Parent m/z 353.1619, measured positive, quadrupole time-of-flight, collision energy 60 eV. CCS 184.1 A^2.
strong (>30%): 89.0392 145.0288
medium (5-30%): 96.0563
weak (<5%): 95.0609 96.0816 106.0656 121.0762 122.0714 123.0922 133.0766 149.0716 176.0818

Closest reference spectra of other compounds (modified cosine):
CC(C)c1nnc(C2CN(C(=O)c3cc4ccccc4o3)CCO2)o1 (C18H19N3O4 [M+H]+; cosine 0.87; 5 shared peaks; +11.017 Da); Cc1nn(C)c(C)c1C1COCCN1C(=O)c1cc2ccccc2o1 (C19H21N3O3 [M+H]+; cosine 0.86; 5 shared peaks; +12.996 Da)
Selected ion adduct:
[M+H]+
Determine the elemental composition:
C19H20N4O3
Formula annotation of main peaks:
145.0288 C9H5O2+; 133.0766 C8H9N2+; 106.0656 C7H8N+; 96.0563 C4H6N3+; 89.0392 C7H5+
Annotation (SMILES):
CC(=O)Nc1c[nH]nc1C1CCCN(C(=O)c2cc3ccccc3o2)C1
